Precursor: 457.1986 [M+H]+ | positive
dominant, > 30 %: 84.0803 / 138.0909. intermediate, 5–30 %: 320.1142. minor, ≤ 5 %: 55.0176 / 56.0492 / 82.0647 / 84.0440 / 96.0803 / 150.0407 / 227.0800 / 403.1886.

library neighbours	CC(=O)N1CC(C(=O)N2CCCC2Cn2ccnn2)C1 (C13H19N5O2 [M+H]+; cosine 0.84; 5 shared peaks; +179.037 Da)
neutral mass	456.1910
formula	C25H24N6O3
fragments	320.1142 C17H14N5O2+; 138.0909 C8H12NO+; 84.0803 C5H10N+; 55.0176 C3H3O+
diagnostic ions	84.0803 = tetrahydropyridinium (piperidine type)
groups	amide, benzene ring, piperidine, imidazole, pyrimidine
smiles	C=CC(=O)N1CCCC(n2c(=O)n(-c3ccc(Oc4ccccc4)cc3)c3c(N)ncnc32)C1
instrument	Orbitrap ID-X
collision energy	NCE 45
